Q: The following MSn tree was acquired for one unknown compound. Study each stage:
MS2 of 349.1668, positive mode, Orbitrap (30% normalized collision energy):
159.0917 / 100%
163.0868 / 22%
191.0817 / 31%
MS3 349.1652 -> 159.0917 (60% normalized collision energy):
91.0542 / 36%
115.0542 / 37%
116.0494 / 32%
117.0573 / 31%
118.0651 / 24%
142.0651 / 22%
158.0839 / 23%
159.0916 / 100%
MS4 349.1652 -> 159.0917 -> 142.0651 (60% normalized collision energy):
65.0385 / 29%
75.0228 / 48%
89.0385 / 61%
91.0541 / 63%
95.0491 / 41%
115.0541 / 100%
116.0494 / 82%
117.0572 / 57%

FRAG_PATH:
C20H21N4O2+ -(C10H10N2O2)-> C10H11N2+ -(H3N)-> C10H8N+
ADDUCT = [M+H]+
FORMULA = C20H20N4O2
SMILES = Cc1cc(NC(=O)C(C)n2nc3c(cc2=O)CCC3)c2ccccc2n1
